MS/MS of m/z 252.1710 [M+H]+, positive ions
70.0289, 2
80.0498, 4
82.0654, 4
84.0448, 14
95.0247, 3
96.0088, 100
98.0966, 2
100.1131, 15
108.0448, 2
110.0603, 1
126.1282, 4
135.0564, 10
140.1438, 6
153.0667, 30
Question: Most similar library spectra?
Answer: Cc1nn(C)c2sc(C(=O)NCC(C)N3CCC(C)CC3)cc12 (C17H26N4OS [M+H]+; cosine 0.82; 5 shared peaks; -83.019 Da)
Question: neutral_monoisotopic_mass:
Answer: 251.1634
Question: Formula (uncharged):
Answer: C13H21N3O2
Question: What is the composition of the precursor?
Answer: C13H22N3O2+
Question: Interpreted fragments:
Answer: 153.0667 C7H9N2O2+, 100.1131 C6H14N+, 96.0088 C4H2NO2+
Question: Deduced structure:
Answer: CC1CCN(C(C)CNC(=O)c2ccon2)CC1
Question: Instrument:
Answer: Bruker timsTOF Pro 2
Question: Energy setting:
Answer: 40 eV
Question: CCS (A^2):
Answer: 156.0
